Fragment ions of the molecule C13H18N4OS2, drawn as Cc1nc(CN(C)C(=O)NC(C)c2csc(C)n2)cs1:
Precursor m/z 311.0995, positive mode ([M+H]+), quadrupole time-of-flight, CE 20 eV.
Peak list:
s (30-100%):
143.0642
m (5-30%):
112.0222 / 126.0378 / 169.0435
w (0-5%):
311.0996
CCS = 169.1
